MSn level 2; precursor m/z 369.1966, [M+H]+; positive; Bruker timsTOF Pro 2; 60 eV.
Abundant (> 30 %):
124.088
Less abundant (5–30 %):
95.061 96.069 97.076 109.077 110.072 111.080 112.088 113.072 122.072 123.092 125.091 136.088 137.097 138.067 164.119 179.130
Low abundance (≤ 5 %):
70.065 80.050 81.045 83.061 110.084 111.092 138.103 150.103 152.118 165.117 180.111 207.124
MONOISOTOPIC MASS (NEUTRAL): 368.1882
Composition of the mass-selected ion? C17H29N4O3S+
Dominant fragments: 164.119 C9H14N3+, 136.088 C7H10N3+, 124.088 C6H10N3+, 123.092 C7H11N2+, 113.072 C5H9N2O+
Note: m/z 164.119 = C9H14N3+
Proposed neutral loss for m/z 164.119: C8H15NO3S
Molecular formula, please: C17H28N4O3S
RDBE: 6
Please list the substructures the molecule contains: lactam; sulfonamide; pyrazole
Suggested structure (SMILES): C1(CS(=O)(=O)NC2CCCN(c3cc(C)nn3C)C2=O)CCCCC1
